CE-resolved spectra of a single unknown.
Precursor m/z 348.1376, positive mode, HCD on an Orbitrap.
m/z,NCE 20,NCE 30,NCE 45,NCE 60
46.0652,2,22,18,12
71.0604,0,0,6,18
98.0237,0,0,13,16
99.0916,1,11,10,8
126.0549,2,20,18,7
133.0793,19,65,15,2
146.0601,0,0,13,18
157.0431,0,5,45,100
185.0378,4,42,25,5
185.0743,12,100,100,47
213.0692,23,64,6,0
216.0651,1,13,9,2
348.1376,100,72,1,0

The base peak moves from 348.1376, C17H22N3O3S+, at the lowest energy to 157.0431, C6H9N2OS+, at the highest.
- What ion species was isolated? [M+H]+
- Which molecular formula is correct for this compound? C17H21N3O3S
- SMILES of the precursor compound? CCN=C1SC(CC(=O)Nc2ccc(C(C)=O)cc2)C(=O)N1CC
